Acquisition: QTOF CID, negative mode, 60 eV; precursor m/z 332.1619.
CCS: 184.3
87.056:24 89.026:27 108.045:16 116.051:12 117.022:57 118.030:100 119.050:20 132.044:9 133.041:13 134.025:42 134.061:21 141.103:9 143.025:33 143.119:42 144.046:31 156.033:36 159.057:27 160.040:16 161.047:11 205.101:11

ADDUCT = [M-H]-
FORMULA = C17H23N3O4
FRAGMENTS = 156.033 C9H4N2O-; 143.119 C7H15N2O-; 134.025 C7H4NO2-; 118.030 C7H4NO-; 117.022 C7H3NO-
RDBE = 8
SMILES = CC1Oc2c(cccc2C(=O)N(C)CC(=O)NC(C)(C)C)NC1=O
